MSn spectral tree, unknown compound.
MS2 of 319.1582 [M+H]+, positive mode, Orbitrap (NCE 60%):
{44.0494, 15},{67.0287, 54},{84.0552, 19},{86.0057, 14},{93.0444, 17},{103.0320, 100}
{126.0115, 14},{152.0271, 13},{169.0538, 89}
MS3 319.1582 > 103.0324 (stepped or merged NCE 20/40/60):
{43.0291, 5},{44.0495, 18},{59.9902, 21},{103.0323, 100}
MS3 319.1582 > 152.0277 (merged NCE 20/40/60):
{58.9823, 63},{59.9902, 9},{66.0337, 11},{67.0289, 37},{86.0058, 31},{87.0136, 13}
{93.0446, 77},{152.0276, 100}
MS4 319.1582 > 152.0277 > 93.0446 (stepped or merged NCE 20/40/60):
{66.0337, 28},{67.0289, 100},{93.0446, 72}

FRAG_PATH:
C16H23N4OS+ -(C10H17NO)-> C6H6N3S+ -(CHNS)-> C5H5N2+
Assigned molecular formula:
C16H22N4OS
Which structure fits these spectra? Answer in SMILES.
Cc1ccc(C(C)C)c(OCCSc2nc(N)cc(N)n2)c1
Library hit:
6-amino-2-{[2-(2-isopropyl-5-methylphenoxy)ethyl]sulfanyl}-4-pyrimidinylamine
